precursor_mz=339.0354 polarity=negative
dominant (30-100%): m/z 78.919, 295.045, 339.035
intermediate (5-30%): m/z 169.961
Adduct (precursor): [M-H]-
Neutral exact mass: 340.0423
Top-ranked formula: C14H17BrN2O3
Which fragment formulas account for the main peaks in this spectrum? 295.045 C13H16BrN2O-, 169.961 C6H5BrN-, 78.919 Br-
Report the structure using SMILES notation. Cc1c(Br)cncc1C(=O)N1CCCCC1CC(=O)O
Annotated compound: 2-[1-(5-bromo-4-methylpyridine-3-carbonyl)piperidin-2-yl]acetic acid
Which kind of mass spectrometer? Bruker timsTOF Pro 2
Collision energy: 20/40/60 eV combined
Collision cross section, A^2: 170.0
